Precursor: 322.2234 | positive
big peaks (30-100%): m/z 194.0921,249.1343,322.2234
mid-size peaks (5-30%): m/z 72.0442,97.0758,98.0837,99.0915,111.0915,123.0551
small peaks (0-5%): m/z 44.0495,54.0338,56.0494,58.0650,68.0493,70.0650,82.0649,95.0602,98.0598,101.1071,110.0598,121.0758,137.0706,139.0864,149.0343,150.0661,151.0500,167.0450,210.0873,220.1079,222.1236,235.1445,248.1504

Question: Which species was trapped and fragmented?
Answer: [M+H]+
Question: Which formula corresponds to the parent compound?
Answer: C16H27N5O2
Question: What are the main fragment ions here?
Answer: 249.1343 C12H17N4O2+, 194.0921 C9H12N3O2+, 123.0551 C6H7N2O+, 98.0837 C5H10N2+, 72.0442 C3H6NO+
Question: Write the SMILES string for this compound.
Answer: N1(C(=O)c2cc(C)n(CC(=O)NCC(C)C)n2)CCN(C)CC1
Question: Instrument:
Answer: Orbitrap ID-X
Question: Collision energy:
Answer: stepped or merged NCE 20/45/60
